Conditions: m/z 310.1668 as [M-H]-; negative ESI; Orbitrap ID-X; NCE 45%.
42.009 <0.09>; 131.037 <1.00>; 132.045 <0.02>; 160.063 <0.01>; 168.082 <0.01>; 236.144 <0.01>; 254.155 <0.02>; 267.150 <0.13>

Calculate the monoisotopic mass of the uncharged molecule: 311.1746. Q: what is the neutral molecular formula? C17H21N5O. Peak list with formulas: 131.037 C8H5NO-. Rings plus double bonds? 10. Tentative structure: O=C(Nc1ccccc1-c1nn[nH]n1)C1CCC(C2CC2)CC1.
